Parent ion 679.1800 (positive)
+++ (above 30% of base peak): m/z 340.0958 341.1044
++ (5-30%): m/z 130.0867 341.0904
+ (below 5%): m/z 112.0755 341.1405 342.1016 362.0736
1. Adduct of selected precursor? [2M+H]+
2. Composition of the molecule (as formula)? C16H18ClNO5
3. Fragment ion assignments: 130.0867 C6H12NO2+; 112.0755 C6H10NO+
4. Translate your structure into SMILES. CC1(C(=O)O)CCN(C(=O)Cc2cc(Cl)c3c(c2)OCCO3)C1
5. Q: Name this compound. 1-[2-(8-chloro-2,3-dihydro-1,4-benzodioxin-6-yl)acetyl]-3-methylpyrrolidine-3-carboxylic acid
6. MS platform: Bruker timsTOF Pro 2
7. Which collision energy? 40 eV
8. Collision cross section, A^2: 243.8
